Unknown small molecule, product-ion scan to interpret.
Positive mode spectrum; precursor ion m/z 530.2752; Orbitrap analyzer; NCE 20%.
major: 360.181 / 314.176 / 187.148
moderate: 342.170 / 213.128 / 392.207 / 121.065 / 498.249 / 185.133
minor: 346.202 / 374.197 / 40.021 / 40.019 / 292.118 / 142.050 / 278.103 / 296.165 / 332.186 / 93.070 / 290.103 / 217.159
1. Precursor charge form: [M+H]+
2. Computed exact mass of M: 529.2676
3. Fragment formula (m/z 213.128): C15H17O+
4. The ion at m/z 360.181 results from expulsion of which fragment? C9H14O3
5. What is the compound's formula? C29H39NO8
6. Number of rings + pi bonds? 11
7. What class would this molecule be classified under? Carboxylic acids and derivatives / Amino acids, peptides, and analogues
8. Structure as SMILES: CC=CC=CC=CC(=O)OC1C(OC)C2=C(C(=O)N(C(CCC(=O)O)C(=O)O)C2)C2(C)CCCC(C)(C)C12
